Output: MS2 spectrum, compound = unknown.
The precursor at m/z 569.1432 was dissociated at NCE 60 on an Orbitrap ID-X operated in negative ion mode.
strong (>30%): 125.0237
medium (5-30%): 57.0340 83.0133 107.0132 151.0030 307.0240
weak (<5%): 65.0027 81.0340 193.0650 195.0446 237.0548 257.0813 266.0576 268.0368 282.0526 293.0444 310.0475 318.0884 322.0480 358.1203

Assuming [M-H]-, subtracting the adduct gives 569.1432 + 1.0073 = 570.1505 Da for the neutral.
Candidates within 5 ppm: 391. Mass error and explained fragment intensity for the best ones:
C28H28ClFN4O4S +0.2 ppm, 100%
C26H22ClF3N8O2 -0.3 ppm, 100%
C26H36Cl2F3O2PS +0.3 ppm, 100%
C32H26O10 -3.7 ppm, 100%
Parsimony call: C32H26O10 (-3.7 ppm, RDBE 20) beats C26H22ClF3N8O2, which covers the fragments equally but needs more heteroatom kinds.
Fragment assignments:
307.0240 C17H7O6-, loss of C15H18O4
151.0030 C7H3O4-, loss of C25H22O6
125.0237 C6H5O3-, loss of C26H20O7
107.0132 C6H3O2-, loss of C26H22O8
57.0340 C3H5O-, loss of C29H20O9
Where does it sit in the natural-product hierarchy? Shikimates and Phenylpropanoids; Flavonoids
Which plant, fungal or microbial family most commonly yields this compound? Thymelaeaceae
What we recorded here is (-)-CHAMAEJASMENIN B, with formula C32H26O10 and SMILES COc1ccc(C2Oc3cc(O)cc(O)c3C(=O)C2C2C(=O)c3c(O)cc(O)cc3OC2c2ccc(OC)cc2)cc1.
A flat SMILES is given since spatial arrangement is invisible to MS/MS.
